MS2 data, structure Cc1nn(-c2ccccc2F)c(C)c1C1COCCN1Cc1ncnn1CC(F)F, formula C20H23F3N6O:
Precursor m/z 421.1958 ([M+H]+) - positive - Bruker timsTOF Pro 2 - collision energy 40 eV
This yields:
98.0604=57 [C5H8NO+]|134.0531=21 [C4H6F2N3+]|136.0564=7|189.0954=20|191.0986=4|203.0988=100|217.1145=21|231.1051=8 [C9H13F2N4O+]|233.1092=23 [C13H14FN2O+]|243.1175=2|244.1247=15 [C14H15FN3+]|245.1202=10|270.1409=5|273.1290=2|275.1433=15|288.1516=36 [C16H19FN3O+]
